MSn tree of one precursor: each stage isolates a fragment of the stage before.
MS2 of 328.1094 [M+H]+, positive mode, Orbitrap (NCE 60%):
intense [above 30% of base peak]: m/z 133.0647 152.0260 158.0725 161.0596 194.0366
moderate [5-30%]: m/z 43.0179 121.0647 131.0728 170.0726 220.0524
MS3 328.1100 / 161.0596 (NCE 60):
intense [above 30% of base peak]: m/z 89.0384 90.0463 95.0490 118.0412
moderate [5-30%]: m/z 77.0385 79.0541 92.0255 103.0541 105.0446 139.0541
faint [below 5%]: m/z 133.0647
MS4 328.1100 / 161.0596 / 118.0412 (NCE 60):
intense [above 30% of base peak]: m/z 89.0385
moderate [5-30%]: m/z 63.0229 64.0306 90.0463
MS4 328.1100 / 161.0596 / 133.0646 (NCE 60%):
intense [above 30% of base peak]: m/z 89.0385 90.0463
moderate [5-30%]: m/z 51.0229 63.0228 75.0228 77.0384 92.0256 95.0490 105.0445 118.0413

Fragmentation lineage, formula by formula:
C19H19ClNO2+, minus C9H10ClN gives C10H9O2+, minus C2H3O gives C8H6O+
C19H19ClNO2+, minus C9H10ClN gives C10H9O2+, minus CO gives C9H9O+
{"formula": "C19H18ClNO2", "smiles": "COc1ccc(C2CC(=O)C=C(Nc3ccc(Cl)cc3)C2)cc1"}
